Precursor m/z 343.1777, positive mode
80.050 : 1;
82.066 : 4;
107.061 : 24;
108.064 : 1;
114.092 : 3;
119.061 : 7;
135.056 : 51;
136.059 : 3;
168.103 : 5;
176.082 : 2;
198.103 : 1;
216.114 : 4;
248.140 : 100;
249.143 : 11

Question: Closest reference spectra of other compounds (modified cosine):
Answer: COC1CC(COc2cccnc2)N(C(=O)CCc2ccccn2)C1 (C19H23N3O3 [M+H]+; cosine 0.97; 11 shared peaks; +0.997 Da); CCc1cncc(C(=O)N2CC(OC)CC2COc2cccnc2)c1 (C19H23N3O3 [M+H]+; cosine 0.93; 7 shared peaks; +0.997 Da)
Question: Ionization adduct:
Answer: [M+H]+
Question: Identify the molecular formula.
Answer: C18H22N4O3
Question: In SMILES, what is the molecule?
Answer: COC1CC(COc2cccnc2)N(C(=O)CCc2ccncn2)C1
Question: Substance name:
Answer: 1-[(2S,4R)-4-methoxy-2-[(pyridin-3-yloxy)methyl]pyrrolidin-1-yl]-3-(pyrimidin-4-yl)propan-1-one
Question: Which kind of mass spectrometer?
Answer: Bruker timsTOF Pro 2
Question: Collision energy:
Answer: 40 eV
